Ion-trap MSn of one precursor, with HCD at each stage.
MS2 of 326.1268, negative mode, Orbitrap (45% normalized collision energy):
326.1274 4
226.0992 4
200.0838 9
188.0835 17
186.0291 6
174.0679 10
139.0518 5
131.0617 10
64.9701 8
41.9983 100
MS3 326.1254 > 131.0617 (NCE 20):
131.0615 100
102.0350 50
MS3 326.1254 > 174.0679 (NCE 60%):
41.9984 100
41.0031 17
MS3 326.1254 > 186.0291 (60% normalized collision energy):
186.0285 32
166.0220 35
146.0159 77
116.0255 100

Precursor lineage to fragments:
C16H16N5O3- -(C8H9N3O3)-> C8H7N2-
C16H16N5O3- -(C7H8N2O2)-> C9H8N3O-
Ion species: [M-H]-. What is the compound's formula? C16H17N5O3. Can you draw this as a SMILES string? CN1C(=O)NC2(CCN(C(=O)c3ccc4c(c3)ncn4C)C2)C1=O.
